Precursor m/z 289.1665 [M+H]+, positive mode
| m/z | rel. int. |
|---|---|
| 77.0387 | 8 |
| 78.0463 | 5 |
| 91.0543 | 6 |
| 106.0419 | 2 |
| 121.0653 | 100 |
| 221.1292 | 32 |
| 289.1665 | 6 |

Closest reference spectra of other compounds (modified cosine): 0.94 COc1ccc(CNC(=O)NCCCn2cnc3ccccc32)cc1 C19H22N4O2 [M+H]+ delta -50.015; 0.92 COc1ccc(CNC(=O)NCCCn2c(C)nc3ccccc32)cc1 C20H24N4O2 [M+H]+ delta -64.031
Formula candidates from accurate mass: C8H20N10S (-0.3 ppm), C15H20N4O2 (+2.1 ppm), C15H28OS2 (+3.7 ppm); 15 CHNOPSFCl formulas within 10 ppm
Which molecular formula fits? C15H20N4O2
MS2 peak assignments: 221.1292 C12H17N2O2+; 121.0653 C8H9O+; 77.0387 C6H5+
SMILES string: COc1ccc(CNC(=O)NCCCn2ccnc2)cc1
Instrument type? Bruker timsTOF Pro 2
Energy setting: stepped 20/40/60 eV
CCS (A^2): 162.1
